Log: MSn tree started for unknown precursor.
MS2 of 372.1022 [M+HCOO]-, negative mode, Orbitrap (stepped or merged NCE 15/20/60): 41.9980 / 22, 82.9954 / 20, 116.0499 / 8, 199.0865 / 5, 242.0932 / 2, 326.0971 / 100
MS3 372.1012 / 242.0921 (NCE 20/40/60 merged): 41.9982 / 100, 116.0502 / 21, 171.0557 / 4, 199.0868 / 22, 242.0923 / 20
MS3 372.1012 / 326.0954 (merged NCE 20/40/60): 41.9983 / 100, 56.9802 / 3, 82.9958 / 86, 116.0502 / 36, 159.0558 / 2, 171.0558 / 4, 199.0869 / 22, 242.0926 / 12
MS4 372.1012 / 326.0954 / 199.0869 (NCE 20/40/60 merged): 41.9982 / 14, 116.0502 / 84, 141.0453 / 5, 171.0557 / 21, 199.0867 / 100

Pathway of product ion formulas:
C18H18N3O4S-, minus C5H6O2S gives C13H12N3O2-
C18H18N3O4S-, minus CH2O2 gives C17H16N3O2S-, minus C5H5NOS gives C12H11N2O-
Formula	C17H17N3O2S
Class	Organoheterocyclic compounds > Indoles and derivatives > Indolecarboxylic acids and derivatives
Smiles	O=C(NCCCNC(=O)c1cccs1)c1cc2ccccc2[nH]1
